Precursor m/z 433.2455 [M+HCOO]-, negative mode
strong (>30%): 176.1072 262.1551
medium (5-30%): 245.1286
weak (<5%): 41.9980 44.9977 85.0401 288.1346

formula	C21H32N4O3
precursor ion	C22H33N4O5-
diagnostic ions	41.9980 = cyanate
smiles	CC(C)(C)C(=O)Nc1ccc(C(=O)NCCNC(=O)NC2CCCCC2)cc1
instrument	Orbitrap ID-X
collision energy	NCE 60
